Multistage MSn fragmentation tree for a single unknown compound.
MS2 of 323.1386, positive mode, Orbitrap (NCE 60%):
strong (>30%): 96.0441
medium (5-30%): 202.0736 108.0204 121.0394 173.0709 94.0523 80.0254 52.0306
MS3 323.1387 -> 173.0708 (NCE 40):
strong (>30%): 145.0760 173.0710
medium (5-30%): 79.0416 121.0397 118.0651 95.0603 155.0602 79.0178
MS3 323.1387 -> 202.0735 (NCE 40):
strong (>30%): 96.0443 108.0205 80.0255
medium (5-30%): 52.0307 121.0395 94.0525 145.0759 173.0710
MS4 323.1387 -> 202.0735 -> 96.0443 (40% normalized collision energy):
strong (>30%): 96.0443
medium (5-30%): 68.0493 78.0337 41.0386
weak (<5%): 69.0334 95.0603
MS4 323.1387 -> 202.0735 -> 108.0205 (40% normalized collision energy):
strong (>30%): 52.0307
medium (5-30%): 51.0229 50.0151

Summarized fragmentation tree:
C19H19N2O3+ -(C9H10O2)-> C10H9N2O+
C19H19N2O3+ -(C8H9O)-> C11H10N2O2+ -(C6H4NO)-> C5H6NO+
C19H19N2O3+ -(C8H9O)-> C11H10N2O2+ -(C5H6N2)-> C6H4O2+
1. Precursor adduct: [M+H]+
2. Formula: C19H18N2O3
3. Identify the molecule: 5-[(2,5-dimethylphenoxy)methyl]-N-(4-pyridinyl)-2-furamide
4. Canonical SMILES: Cc1ccc(C)c(OCc2ccc(C(=O)Nc3ccncc3)o2)c1
